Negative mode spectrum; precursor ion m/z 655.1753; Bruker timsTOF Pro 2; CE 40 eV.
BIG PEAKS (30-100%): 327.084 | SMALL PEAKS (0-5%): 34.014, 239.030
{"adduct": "[2M-H]-", "neutral_mass": "328.0915", "formula": "C14H20N2O3S2", "fragments": "327.084 C14H19N2O3S2-"}
